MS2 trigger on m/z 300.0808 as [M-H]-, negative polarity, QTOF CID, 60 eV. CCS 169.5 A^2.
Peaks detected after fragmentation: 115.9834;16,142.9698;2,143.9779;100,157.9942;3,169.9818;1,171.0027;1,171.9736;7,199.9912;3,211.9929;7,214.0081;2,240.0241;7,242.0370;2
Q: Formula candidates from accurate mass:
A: C14H17ClFNO3 (-0.1 ppm), C14H20ClNO2S (-7.5 ppm), C11H16F4NO2P (+8.6 ppm), C10H13ClFN7O (+8.8 ppm), C7H20ClN7S2 (-9.8 ppm); 45 CHNOPSFCl formulas within 10 ppm
Q: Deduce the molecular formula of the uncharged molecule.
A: C14H17ClFNO3
Q: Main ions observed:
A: 240.0241 C11H8ClFNO2-, 211.9929 C9H4ClFNO2-, 171.9736 C7H2ClFO2-, 143.9779 C6H2ClFO-, 115.9834 C5H2ClF-
Q: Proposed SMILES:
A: CC(C)(O)C1CCCN1C(=O)c1cc(F)c(O)c(Cl)c1
